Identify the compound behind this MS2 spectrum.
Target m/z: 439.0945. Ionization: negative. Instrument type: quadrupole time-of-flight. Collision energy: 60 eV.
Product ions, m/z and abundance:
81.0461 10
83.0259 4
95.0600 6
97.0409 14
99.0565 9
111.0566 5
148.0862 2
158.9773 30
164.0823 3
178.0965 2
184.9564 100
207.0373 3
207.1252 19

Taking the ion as [M+HCOO]-, the neutral mass is 439.0945 - 44.9982 = 394.0963 Da.
10 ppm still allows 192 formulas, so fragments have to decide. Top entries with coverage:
C18H20Cl2N4O2 -0.1 ppm, 100%
C17H20ClN4O3P +0.4 ppm, 100%
C15H23ClN2O6S -0.6 ppm, 100%
C12H17F3N8S2 -1.7 ppm, 100%
Fragments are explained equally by C18H20Cl2N4O2 and C12H17F3N8S2; identified formula C18H20Cl2N4O2 (-0.1 ppm, RDBE 10).
Breaking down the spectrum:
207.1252 C10H15N4O-, loss of C9H6Cl2O3
184.9564 C8H3Cl2O-, loss of C11H18N4O3
158.9773 C7H5Cl2-, loss of C12H16N4O4
111.0566 C5H7N2O-, loss of C14H14Cl2N2O3
99.0565 C4H7N2O-, loss of C15H14Cl2N2O3
97.0409 C4H5N2O-, loss of C15H16Cl2N2O3
95.0600 C5H7N2-, loss of C14H14Cl2N2O4
81.0461 C4H5N2-, loss of C15H16Cl2N2O4
The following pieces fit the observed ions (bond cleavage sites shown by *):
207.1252 *N1CC(NC(C)=O)C(c2ccnn2C)C1
184.9564 *C(=O)Cc1cc(Cl)ccc1Cl
158.9773 *Cc1cc(Cl)ccc1Cl
95.0600 *C(*)c1ccnn1C
Answer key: N-[(3S,4R)-1-[2-(2,5-dichlorophenyl)acetyl]-4-(1-methyl-1H-pyrazol-5-yl)pyrrolidin-3-yl]acetamide (C18H20Cl2N4O2); SMILES CC(=O)NC1CN(C(=O)Cc2cc(Cl)ccc2Cl)CC1c1ccnn1C
